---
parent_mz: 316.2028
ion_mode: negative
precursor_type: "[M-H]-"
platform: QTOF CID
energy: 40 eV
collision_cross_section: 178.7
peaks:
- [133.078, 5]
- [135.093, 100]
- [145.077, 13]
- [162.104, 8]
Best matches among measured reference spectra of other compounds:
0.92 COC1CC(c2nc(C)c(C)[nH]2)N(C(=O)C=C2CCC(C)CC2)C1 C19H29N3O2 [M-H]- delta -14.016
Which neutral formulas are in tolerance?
C18H27N3O2 (-0.8 ppm), C15H28FN3O3 (-4.4 ppm), C16H32NO3P (-6.0 ppm), C17H32ClNO2 (-6.6 ppm); 11 CHNOPSFCl formulas within 10 ppm
Predicted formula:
C18H27N3O2
Formula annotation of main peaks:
162.104 C9H12N3-, 145.077 C9H9N2-, 135.093 C8H11N2-, 133.078 C8H9N2-
Predicted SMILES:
COC1CC(c2nc(C)c(C)[nH]2)N(C(=O)C(C)=C2CCCC2)C1
